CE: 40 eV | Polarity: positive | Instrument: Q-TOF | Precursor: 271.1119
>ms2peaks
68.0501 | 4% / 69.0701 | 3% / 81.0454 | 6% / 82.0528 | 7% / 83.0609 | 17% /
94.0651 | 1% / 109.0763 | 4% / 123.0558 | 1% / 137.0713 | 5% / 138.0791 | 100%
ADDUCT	[M+H]+
NEUTRAL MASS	270.1038
PRECURSOR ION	C12H19N2O3S+
FORMULA	C12H18N2O3S
RDBE	5
SMILES	CC(c1nc(C2CC2)no1)S(=O)(=O)C1CCCC1
